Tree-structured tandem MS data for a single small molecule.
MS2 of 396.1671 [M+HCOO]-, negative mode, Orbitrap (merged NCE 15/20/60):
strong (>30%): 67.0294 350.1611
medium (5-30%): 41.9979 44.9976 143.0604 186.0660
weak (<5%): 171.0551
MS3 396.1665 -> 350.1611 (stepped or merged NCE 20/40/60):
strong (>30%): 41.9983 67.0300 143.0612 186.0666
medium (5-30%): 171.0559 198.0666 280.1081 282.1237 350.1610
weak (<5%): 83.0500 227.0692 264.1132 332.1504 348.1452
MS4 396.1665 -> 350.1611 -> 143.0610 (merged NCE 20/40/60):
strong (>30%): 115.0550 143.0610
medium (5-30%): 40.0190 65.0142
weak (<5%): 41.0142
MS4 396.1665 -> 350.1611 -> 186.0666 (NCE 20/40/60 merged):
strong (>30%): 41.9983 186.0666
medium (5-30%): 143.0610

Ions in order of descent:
C20H22N5O4- -(CH2O2)-> C19H20N5O2- -(C10H13N3O2)-> C9H7N2-
C20H22N5O4- -(CH2O2)-> C19H20N5O2- -(C9H12N2O)-> C10H8N3O-
FORMULA	C19H21N5O2
SMILES	O=C(NC1CC(Cn2cccn2)CC1O)c1cccc(-c2ccn[nH]2)c1
NAME	rac-N-[(1R,2R)-2-hydroxy-4-[(1H-pyrazol-1-yl)methyl]cyclopentyl]-3-(1H-pyrazol-3-yl)benzamide
